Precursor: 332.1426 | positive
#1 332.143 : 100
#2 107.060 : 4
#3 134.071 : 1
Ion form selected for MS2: [M+H]+
Candidate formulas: C17H21N3O2S (-0.4 ppm), C15H15F2N7 (-1.1 ppm), C12H22ClN7S (+2.2 ppm), C14H19F2N3O4 (+2.9 ppm); 26 CHNOPSFCl formulas within 5 ppm
Which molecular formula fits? C17H21N3O2S
In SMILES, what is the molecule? C1c2cncnc2CCN1S(=O)(=O)c1c(C)c(C)cc(C)c1C
Instrument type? Orbitrap ID-X
Energy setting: NCE 15
